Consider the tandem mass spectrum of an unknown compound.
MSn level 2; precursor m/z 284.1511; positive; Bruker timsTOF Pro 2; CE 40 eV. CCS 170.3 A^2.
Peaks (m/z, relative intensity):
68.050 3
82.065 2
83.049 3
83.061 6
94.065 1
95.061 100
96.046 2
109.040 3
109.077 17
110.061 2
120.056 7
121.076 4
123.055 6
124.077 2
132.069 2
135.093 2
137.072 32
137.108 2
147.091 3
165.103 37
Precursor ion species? [M+H]+. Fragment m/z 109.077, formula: C6H9N2+. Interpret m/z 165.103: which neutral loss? C6H5N3. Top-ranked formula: C15H17N5O. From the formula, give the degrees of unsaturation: 10. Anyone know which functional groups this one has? aniline nitrogen, nitrile, pyridine, pyrazole. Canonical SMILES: Cn1cc(C2OCCCC2Nc2ccc(C#N)cn2)cn1. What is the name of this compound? 6-{[(2R,3S)-2-(1-methyl-1H-pyrazol-4-yl)oxan-3-yl]amino}pyridine-3-carbonitrile.
